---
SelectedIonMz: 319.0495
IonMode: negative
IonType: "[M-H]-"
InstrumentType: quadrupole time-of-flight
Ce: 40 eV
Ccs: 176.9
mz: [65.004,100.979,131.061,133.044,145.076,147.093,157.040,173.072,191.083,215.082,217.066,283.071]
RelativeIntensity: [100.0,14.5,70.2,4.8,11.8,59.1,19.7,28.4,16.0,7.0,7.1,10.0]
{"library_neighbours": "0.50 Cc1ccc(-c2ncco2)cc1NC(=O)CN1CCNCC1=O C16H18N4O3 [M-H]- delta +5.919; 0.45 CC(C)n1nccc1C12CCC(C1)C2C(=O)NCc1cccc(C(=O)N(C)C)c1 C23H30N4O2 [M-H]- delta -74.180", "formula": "C15H13ClN2O4", "fragments": "191.083 C10H11N2O2-; 173.072 C10H9N2O-; 157.040 C9H5N2O-; 147.093 C9H11N2-; 145.076 C9H9N2-; 131.061 C8H7N2-; 100.979 C4H2ClO-; 65.004 C4HO-", "groups": "amide; carbamate; benzene ring; furan; aryl chloride", "smiles": "O=C1OCCN1c1cccc(NC(=O)c2ccc(Cl)o2)c1C", "name": "5-chloro-N-[2-methyl-3-(2-oxo-1,3-oxazolidin-3-yl)phenyl]furan-2-carboxamide"}
